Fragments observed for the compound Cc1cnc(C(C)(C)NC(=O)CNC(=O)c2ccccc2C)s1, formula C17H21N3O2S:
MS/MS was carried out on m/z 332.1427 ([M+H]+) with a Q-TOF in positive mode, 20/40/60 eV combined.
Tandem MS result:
strong (>30%): 140.054
medium (5-30%): 91.055 119.050 332.143
weak (<5%): 73.011 100.022 176.071
